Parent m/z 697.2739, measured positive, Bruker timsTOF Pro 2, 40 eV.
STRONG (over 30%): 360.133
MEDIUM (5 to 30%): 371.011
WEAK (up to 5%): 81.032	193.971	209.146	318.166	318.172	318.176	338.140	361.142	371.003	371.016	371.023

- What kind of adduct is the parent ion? [2M+Na]+
- Deduce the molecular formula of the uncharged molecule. C19H19N3O3
- Best-matching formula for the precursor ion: C38H38N6NaO6+
- Peak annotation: 360.133 C19H19N3NaO3+
- Identify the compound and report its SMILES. CCN(C)C(=O)c1cccc(OCc2nnc(-c3ccccc3)o2)c1
